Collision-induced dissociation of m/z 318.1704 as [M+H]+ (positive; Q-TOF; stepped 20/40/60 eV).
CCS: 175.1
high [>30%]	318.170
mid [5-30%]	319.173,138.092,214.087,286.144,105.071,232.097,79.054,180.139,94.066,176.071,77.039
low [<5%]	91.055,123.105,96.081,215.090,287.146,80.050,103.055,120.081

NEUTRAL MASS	317.1627
PRECURSOR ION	C18H24NO4+
NEUTRAL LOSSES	CH4O (methanol) to 286.144
DIAGNOSTIC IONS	77.039 = phenyl
FORMULA	C18H23NO4
GROUPS	carboxylic acid; methoxy; tertiary amine; benzene ring; pyrrolidine
SMILES	O=C(O)c1cccc(OCCN2CC3CC4CC3C2C4OC)c1
